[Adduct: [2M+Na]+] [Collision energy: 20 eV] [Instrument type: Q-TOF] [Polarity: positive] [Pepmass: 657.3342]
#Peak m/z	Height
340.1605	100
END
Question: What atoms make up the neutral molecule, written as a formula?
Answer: C15H22F3N3O
